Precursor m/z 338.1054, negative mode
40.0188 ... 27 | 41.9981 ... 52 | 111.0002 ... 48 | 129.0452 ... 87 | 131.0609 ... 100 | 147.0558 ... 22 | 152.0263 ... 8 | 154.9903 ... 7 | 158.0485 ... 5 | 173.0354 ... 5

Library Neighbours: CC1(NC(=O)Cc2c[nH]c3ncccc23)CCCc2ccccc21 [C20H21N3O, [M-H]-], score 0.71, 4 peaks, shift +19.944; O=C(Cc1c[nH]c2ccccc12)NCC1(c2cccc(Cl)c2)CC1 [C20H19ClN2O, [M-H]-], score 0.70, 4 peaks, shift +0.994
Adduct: [M-H]-
Formula: C19H18ClN3O
Smiles: O=C(Cc1c[nH]c2ncccc12)NC1(c2ccc(Cl)cc2)CCC1
Instrument: Orbitrap ID-X
Collision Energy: 60% (normalized)
